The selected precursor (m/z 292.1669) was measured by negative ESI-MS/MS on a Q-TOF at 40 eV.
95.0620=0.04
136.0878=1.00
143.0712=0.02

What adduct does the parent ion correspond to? [M-H]-. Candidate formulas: C15H23N3O3 (+0.8 ppm), C12H24FN3O4 (-3.1 ppm), C10H24ClN7O (+3.7 ppm), C8H20FN9O2 (+6.1 ppm); 14 CHNOPSFCl formulas within 10 ppm. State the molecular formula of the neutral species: C15H23N3O3. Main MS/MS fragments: 136.0878 C7H10N3-. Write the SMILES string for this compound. Cc1nc(C)c(C)c(NCC(C(=O)O)C2CCOCC2)n1.
